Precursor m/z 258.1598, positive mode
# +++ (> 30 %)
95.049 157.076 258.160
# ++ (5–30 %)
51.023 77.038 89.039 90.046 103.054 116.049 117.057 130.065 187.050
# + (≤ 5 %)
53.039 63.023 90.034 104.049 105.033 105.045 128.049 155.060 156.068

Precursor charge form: [M+H]+. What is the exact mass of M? 257.1528. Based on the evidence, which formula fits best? C15H19N3O. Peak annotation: 157.076 C10H9N2+, 95.049 C6H7O+, 51.023 C4H3+. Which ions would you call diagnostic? 77.038 = phenyl. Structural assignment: c1cccc(-n2ccc(CN3CCC(O)CC3)n2)c1. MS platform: Orbitrap ID-X, MSn scans merged into one pseudo-MS2. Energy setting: NCE 20/30/40/60 merged.
